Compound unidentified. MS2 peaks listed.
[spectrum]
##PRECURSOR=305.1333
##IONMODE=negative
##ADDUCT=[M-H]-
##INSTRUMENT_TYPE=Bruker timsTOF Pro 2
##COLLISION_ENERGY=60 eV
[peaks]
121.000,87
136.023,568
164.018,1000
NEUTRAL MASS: 306.1402
PRECURSOR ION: C16H21N2O2S-
FRAGMENTS: 164.018 C8H6NOS-; 136.023 C7H6NS-
FORMULA: C16H22N2O2S
RDBE: 7
GROUPS: amide, lactam, thioether, benzene ring
SMILES: Cc1cc(SC(C)(C)C)ccc1NC(=O)C1CCC(=O)N1
